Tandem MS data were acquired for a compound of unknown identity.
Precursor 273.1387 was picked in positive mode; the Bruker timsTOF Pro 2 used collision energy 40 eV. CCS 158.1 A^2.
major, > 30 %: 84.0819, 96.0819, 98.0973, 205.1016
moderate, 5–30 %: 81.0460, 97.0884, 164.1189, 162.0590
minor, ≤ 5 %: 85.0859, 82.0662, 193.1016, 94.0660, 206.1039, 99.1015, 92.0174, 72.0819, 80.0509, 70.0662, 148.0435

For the [M+H]+ case the neutral comes to 273.1387 - 1.0073 = 272.1314 Da.
Formula: C11H20N4O2S, +2.7 ppm, RDBE 4 (one of 17 candidates at 10 ppm).
Interpreting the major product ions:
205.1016 C8H17N2O2S+, loss of C3H4N2
193.1016 C7H17N2O2S+, loss of C4H4N2
164.1189 C9H14N3+, loss of C2H7NO2S
162.0590 C6H12NO2S+, loss of C5H9N3
98.0973 C6H12N+, loss of C5H9N3O2S
96.0819 C6H10N+, loss of C5H11N3O2S
84.0819 C5H10N+, loss of C6H11N3O2S; tetrahydropyridinium (piperidine type)
82.0662 C5H8N+, loss of C6H13N3O2S
81.0460 C4H5N2+, loss of C7H16N2O2S
Possible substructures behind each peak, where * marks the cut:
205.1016 *CN1CCCC(S(=O)(=O)N(C)C)C1
193.1016 *N1CCCC(S(=O)(=O)N(C)C)C1
164.1189 *C1CCCN(Cc2ncc[nH]2)C1
98.0973 *CN1CCCC(*)C1
The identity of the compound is CN(C)S(=O)(=O)C1CCCN(Cc2ncc[nH]2)C1, formula C11H20N4O2S.
Stereochemical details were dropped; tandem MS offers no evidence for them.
